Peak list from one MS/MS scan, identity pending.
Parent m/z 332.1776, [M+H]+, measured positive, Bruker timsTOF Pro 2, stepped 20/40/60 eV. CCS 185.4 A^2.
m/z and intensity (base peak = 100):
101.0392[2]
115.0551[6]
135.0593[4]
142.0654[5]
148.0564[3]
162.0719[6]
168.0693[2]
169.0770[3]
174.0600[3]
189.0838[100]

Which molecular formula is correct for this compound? C18H22FN3O2
Structure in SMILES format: CCOCC1(C(=O)NC(C)c2ccc(-n3cccn3)c(F)c2)CC1
